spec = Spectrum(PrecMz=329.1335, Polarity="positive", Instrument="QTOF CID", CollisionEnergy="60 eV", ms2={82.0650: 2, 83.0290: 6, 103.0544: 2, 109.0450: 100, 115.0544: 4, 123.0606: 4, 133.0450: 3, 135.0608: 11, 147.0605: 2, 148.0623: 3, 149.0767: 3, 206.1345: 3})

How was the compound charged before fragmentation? [M+H]+
Neutral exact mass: 328.1257
Looking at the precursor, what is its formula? C15H22FN2O3S+
Annotate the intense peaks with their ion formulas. 135.0608 C9H8F+, 123.0606 C8H8F+, 115.0544 C9H7+, 109.0450 C7H6F+
Which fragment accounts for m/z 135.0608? C9H8F+
Which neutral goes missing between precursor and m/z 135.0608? C6H14N2O3S
Is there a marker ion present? 109.0450 = fluorobenzyl
Chemical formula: C15H21FN2O3S
What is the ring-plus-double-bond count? 6
Detected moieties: amide; sulfonamide; benzene ring; piperidine; aryl fluoride
Translate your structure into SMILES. CNS(=O)(=O)CC(=O)N1CCC(Cc2ccccc2F)CC1
